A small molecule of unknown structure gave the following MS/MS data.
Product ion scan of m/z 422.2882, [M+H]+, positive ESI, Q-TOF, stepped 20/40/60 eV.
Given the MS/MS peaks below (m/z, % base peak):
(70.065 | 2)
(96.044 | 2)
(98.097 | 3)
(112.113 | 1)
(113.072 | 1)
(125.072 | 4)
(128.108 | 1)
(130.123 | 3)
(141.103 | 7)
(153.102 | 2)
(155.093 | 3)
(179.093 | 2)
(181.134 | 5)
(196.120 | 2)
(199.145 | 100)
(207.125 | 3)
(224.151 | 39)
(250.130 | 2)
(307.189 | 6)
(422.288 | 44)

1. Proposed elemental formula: C20H35N7O3
2. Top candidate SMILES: CC1CN(CCCNC(=O)N2CCC(N(C)Cc3cc(=O)[nH]c(N)n3)C2)CC(C)O1
